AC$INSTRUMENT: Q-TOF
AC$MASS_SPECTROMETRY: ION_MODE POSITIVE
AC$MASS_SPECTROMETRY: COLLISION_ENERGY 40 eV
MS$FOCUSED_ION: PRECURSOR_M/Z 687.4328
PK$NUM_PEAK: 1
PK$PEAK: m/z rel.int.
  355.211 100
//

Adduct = [2M+Na]+
Formula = C18H28N4O2
